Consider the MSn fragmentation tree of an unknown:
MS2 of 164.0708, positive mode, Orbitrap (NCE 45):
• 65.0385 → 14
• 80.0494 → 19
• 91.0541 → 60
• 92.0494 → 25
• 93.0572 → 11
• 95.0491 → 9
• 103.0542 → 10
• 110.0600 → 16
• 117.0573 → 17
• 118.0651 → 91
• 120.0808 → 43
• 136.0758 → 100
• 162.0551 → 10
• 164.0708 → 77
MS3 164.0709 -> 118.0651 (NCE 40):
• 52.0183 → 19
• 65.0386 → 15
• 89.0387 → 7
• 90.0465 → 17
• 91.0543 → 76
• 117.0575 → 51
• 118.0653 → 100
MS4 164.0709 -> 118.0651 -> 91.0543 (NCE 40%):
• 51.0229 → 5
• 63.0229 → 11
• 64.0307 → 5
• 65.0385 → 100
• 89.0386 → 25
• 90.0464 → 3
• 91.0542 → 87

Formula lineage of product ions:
C9H10NO2+ -(CH2O2)-> C8H8N+ -(CHN)-> C7H7+
ADDUCT: [M+H]+
FORMULA: C9H9NO2
NAME: 5-cyclopropylnicotinic acid
SMILES: O=C(O)c1cncc(C2CC2)c1
